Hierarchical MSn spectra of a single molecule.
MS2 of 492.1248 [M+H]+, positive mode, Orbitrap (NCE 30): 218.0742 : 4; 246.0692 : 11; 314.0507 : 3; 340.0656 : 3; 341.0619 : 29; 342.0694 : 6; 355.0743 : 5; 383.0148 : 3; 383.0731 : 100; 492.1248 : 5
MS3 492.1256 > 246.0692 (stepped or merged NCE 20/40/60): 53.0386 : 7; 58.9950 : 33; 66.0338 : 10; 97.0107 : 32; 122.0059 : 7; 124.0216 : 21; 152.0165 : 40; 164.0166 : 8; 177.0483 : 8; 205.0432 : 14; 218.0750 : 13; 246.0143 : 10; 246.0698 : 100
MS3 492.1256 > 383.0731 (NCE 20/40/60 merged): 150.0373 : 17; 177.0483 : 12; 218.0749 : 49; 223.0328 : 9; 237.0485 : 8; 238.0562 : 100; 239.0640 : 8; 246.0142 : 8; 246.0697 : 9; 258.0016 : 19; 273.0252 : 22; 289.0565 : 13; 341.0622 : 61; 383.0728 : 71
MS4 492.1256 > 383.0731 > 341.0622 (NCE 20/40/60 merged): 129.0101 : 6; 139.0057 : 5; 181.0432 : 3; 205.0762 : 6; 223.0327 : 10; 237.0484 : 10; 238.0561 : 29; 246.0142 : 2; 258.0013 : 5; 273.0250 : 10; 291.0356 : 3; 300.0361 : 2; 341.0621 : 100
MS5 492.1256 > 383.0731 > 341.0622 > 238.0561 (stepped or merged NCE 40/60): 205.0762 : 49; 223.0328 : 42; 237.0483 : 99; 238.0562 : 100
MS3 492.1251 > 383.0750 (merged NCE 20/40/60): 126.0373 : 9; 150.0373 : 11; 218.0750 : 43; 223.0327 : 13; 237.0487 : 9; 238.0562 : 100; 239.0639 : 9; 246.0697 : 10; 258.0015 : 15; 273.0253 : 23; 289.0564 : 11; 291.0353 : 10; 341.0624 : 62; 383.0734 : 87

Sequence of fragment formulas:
C25H23ClN5O2S+ -(C13H11ClN2O)-> C12H12N3OS+
C25H23ClN5O2S+ -(C6H7NO)-> C19H16ClN4OS+ -(C2H2O)-> C17H14ClN4S+
Formula	C25H22ClN5O2S
Smiles	Cc1sc2c(c1C)C(c1ccc(Cl)cc1)=NC(CC(=O)Nc1ccc(O)cc1)c1nnc(C)n1-2
Name	birabresib
